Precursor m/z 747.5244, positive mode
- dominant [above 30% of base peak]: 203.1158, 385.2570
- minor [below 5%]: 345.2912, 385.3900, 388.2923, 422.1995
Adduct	[2M+Na]+
Formula	C20H34N4O2
Fragments	385.2570 C20H34N4NaO2+; 203.1158 C10H16N2NaO+
Name	3-[(4-methoxy-3,5-dimethylpyridin-2-yl)methyl]-3-methyl-1-(2,2,6,6-tetramethylpiperidin-4-yl)urea
Smiles	c1(OC)c(C)cnc(CN(C)C(=O)NC2CC(C)(C)NC(C)(C)C2)c1C
Instrument	Bruker timsTOF Pro 2
Collision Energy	60 eV
Ccs	277.3
